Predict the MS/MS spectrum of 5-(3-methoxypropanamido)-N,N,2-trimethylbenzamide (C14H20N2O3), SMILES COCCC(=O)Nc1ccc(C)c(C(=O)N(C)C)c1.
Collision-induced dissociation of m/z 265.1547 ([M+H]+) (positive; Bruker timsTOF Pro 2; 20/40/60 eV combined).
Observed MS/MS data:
179.1184:100 C10H15N2O+
220.0972:37 C12H14NO3+
72.0446:36 C3H6NO+
106.0655:15 C7H8N+
134.0603:10 C8H8NO+
89.0388:10 C7H5+
132.0445:9 C8H6NO+
265.1548:8 C14H21N2O3+
77.0387:8 C6H5+
104.0498:7 C7H6N+
177.1027:5 C10H13N2O+
117.0338:4 C8H5O+
79.0543:4
160.0758:4 C10H10NO+
233.1289:4 C13H17N2O2+
91.0543:2 C7H7+
205.0978:2 C11H13N2O2+
192.1023:2 C11H14NO2+
118.0651:2 C8H8N+
CCS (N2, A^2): 165.4
